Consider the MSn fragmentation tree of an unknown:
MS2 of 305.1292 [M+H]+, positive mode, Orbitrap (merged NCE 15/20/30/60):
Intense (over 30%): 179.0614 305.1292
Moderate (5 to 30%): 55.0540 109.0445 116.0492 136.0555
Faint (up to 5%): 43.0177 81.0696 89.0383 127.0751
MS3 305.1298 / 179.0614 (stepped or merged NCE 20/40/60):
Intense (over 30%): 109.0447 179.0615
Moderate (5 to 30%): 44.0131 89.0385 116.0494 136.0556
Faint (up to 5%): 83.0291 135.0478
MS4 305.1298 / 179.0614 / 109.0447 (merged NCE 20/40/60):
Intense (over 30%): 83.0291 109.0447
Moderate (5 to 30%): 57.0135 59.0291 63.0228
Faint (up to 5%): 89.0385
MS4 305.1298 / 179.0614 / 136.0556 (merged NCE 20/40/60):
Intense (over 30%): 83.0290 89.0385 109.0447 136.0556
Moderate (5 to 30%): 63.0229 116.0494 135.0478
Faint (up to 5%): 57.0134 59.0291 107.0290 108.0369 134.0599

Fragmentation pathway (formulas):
C16H18FN2O3+, minus C7H10O2 gives C9H8FN2O+, minus CHNO gives C8H7FN+
{"formula": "C16H17FN2O3", "smiles": "CC1CC(C(=O)Nc2nc(-c3ccccc3F)co2)CCO1"}
